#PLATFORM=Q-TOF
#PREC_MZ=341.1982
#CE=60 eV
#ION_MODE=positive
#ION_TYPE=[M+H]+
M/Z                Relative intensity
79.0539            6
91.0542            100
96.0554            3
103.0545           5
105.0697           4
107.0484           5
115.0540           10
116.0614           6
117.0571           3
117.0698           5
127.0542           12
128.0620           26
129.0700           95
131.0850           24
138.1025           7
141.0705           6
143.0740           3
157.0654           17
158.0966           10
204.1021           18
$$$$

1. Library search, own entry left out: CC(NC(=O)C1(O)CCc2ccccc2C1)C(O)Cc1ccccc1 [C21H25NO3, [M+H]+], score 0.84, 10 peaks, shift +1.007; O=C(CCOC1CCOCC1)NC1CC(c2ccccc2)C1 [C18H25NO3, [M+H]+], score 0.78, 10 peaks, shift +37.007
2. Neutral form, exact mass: 340.1899
3. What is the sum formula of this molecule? C19H24N4O2
4. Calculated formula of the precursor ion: C19H25N4O2+
5. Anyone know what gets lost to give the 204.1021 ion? C7H11N3
6. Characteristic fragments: 91.0542 = benzyl/tropylium
7. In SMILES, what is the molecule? O=C(O)C1CN(Cc2nnc3n2CCCCC3)CC1c1ccccc1
8. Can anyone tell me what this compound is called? (3S,4S)-4-phenyl-1-({5H,6H,7H,8H,9H-[1,2,4]triazolo[4,3-a]azepin-3-yl}methyl)pyrrolidine-3-carboxylic acid
